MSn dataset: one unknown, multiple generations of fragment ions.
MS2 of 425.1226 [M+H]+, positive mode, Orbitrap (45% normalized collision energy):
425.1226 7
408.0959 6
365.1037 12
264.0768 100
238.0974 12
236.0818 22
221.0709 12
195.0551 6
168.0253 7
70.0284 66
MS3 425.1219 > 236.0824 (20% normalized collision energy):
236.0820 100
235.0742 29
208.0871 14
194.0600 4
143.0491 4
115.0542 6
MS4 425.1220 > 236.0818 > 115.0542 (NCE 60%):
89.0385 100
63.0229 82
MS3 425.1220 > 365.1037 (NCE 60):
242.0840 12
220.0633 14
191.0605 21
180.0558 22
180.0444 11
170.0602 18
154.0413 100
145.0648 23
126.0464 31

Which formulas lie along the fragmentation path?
C22H16F3N4O2+ -(C8H6F3NO)-> C14H10N3O+ -(C5H3N3O)-> C9H7+
C22H16F3N4O2+ -(F3H3)-> C22H13N4O2+
FORMULA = C22H15F3N4O2
SMILES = FC(F)(F)c1cccc(NC(=O)c2cccc3cc(Oc4ccnc(N)n4)ccc23)c1
